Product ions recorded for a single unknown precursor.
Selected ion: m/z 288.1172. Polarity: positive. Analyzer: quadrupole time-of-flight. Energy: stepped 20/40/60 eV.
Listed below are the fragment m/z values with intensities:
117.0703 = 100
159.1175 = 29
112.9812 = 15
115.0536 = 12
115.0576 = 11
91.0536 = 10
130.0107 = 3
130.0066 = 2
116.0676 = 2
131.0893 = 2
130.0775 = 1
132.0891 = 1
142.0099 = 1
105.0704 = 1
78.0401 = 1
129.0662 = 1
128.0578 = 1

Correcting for [M+H]+, the parent compound comes out at 288.1172 - 1.0073 = 287.1099 Da.
Q: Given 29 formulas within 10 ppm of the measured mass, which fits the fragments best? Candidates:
C7H19ClFN7S +1.4 ppm, 89%
C12H18FN3O2S -1.6 ppm, 96%
C15H17N3OS +2.4 ppm, 94%
C13H22NO2PS -3.4 ppm, 96%
C12H21N3OS2 -9.3 ppm, 90%
Result: C15H17N3OS (+2.4 ppm, RDBE 9). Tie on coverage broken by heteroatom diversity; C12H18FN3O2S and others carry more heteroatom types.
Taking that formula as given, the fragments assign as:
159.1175 C12H15+, loss of C3H3N3OS
117.0703 C9H9+, loss of C6H9N3OS
115.0536 C9H7+, loss of C6H11N3OS
112.9812 C3HN2OS+, loss of C12H17N
91.0536 C7H7+, loss of C8H11N3OS; benzyl/tropylium
Explained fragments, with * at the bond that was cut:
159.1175 *C1c2ccccc2CCCC1C
117.0703 *CCCc1ccccc1*
115.0536 *CCCc1ccccc1*
112.9812 *C(=O)c1cnsn1
These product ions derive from CC1CCCc2ccccc2C1NC(=O)c1cnsn1, molecular formula C15H17N3OS.
